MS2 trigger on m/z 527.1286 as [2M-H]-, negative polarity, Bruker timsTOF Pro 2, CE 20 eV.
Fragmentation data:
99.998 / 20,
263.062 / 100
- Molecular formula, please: C11H12N4O2S
- Rings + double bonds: 8
- Which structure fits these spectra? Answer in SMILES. O=C(NCCc1cccc(O)c1)Nc1cnns1
